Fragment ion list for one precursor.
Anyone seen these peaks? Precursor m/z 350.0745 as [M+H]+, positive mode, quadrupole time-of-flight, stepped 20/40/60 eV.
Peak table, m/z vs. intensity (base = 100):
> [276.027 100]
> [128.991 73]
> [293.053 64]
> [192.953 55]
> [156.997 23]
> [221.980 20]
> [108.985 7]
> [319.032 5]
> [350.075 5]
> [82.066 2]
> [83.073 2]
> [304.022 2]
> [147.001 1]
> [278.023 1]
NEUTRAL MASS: 349.0663
PRECURSOR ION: C13H18ClFN3O3S+
FRAGMENTS: 293.053 C11H15ClFN2O2S+, 276.027 C11H12ClFNO2S+, 221.980 C7H6ClFNO2S+, 192.953 C6H3ClFO2S+, 128.991 C6H3ClF+
FORMULA: C13H17ClFN3O3S
RDBE: 6
GROUPS: sulfonamide, urea, benzene ring, piperidine, aryl fluoride, aryl chloride
SMILES: Fc1ccc(S(=O)(=O)N2CCCC(NC(=O)NC)C2)cc1Cl
